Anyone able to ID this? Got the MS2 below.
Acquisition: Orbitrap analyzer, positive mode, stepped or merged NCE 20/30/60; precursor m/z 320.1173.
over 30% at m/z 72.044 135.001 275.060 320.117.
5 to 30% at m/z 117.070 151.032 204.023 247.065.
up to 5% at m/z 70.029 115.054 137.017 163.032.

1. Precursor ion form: [M+H]+
2. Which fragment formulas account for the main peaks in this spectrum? 275.060 C12H11N4O2S+; 247.065 C11H11N4OS+; 204.023 C9H6N3OS+; 137.017 C6H5N2S+; 135.001 C6H3N2S+; 72.044 C3H6NO+
3. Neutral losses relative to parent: C2H7N (dimethylamine or ethylamine) to 275.060
4. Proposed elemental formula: C14H17N5O2S
5. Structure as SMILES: CN(C)C(=O)N1CCN(C(=O)c2ncnc3ccsc23)CC1
